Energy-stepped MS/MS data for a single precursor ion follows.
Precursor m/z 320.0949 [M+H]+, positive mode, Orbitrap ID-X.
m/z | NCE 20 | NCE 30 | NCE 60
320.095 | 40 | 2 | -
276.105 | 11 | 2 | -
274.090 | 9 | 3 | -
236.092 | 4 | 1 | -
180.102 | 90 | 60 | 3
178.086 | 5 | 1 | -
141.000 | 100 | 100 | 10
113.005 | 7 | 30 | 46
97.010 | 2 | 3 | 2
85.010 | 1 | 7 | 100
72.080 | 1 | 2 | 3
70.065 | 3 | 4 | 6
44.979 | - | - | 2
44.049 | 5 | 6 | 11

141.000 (C6H5O2S+) dominates at low energy and 85.010 (C4H5S+) at high energy.
Q: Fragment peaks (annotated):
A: 276.105 C15H18NO2S+, 180.102 C10H14NO2+, 141.000 C6H5O2S+, 113.005 C5H5OS+, 85.010 C4H5S+, 44.049 C2H6N+
Q: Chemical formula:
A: C16H17NO4S
Q: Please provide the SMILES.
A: CN(CC1COc2ccccc2O1)C(C(=O)O)c1ccsc1
